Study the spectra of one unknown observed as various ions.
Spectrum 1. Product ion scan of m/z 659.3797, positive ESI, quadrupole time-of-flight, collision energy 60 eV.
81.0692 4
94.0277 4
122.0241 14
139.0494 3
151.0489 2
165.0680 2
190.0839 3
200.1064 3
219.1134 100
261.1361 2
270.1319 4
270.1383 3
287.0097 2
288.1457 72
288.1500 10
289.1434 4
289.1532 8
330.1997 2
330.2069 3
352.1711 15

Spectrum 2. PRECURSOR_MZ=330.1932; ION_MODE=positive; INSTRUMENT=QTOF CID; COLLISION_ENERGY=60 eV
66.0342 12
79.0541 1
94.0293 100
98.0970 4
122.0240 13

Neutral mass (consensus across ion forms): 329.1862 from 659.3797 as [2M+H]+, 329.1859 from 330.1932 as [M+H]+
{"formula": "C17H23N5O2", "fragments": "from the [M+H]+ precursor, 122.0240 C6H4NO2+, 98.0970 C6H12N+, 94.0293 C5H4NO+, 66.0342 C4H4N+", "smiles": "CC(C)Oc1cccc(C(=O)N2CCCC(Cn3cncn3)C2)n1"}
